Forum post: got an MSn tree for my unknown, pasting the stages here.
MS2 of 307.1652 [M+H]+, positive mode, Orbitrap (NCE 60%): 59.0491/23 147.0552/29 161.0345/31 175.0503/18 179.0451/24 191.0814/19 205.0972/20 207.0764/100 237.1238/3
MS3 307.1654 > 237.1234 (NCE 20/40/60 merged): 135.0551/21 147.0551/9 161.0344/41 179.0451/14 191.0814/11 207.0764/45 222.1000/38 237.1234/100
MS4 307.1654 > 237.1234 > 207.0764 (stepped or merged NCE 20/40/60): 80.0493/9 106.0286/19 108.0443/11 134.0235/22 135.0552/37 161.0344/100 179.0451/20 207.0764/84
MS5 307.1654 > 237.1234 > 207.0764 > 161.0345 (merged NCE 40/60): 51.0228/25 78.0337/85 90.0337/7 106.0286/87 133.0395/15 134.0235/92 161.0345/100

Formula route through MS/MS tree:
C16H23N2O4+ -(C4H6O)-> C12H17N2O3+ -(C2H6)-> C10H11N2O3+ -(C2H6O)-> C8H5N2O2+
1. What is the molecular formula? C16H22N2O4
2. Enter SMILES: CCOC(=O)Nc1ccc2c(c1)N(CC)C(=O)C(C)(C)CO2
